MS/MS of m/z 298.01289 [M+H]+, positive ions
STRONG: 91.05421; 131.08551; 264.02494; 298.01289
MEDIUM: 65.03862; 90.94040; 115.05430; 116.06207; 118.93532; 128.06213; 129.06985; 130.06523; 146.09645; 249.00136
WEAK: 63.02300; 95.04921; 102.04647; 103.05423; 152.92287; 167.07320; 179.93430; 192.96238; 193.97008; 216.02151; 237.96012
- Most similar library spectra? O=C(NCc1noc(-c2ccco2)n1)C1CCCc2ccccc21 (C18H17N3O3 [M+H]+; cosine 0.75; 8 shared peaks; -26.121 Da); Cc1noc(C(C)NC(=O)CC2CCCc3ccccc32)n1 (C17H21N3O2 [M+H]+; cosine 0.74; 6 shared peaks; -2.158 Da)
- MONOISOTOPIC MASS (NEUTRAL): 297.0049
- Formula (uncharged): C13H12ClNOS2
- Fragment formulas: 146.09645 C10H12N+; 131.08551 C10H11+; 129.06985 C10H9+; 116.06207 C9H8+; 91.05421 C7H7+
- What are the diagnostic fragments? 91.05421 = benzyl/tropylium
- What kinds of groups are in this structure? benzene ring; aryl chloride
- Any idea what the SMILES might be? CC1c2ccccc2CCN1c1ssc(=O)c1Cl
- Instrument: Orbitrap ID-X, MSn scans merged into one pseudo-MS2
- Energy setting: merged NCE 20/30/40/60
